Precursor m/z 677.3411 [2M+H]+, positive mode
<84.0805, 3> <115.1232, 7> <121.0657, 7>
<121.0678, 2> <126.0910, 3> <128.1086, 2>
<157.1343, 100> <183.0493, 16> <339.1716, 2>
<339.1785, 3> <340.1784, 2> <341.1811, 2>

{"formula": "C17H26N2O3S", "rdbe": "6", "smiles": "CC(=O)N1CCC(CN(C)C(C)c2ccc(S(C)(=O)=O)cc2)C1", "instrument": "Bruker timsTOF Pro 2", "collision_energy": "60 eV", "ccs": "247.8"}
